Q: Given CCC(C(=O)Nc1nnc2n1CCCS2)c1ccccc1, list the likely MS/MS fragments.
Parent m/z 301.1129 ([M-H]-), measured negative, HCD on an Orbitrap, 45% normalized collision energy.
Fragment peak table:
Dominant, >30%: 187.0867,155.0388 [C5H7N4S-] | Intermediate, 5-30%: 301.1117 [C15H17N4OS-],127.0076 [C3H3N4S-],123.0669 [C5H7N4-],117.0703 [C9H9-],100.0220,57.9751 | Minor, <5%: 181.0181 [C6H5N4OS-],152.9867 [C4HN4OS-],139.9791 [C3N4OS-],109.0148 [C3HN4O-]
